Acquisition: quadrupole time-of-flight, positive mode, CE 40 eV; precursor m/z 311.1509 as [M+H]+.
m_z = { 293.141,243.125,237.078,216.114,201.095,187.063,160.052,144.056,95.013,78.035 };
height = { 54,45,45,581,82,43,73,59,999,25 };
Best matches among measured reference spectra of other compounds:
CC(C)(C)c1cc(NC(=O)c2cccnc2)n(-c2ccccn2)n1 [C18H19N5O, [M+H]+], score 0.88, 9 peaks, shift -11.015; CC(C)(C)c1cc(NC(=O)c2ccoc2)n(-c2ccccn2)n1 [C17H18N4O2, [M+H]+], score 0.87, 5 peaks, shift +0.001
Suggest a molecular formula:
C17H18N4O2
Ion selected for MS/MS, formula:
C17H19N4O2+
Predicted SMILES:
CC(C)(C)c1cc(NC(=O)c2ccco2)n(-c2ccccn2)n1
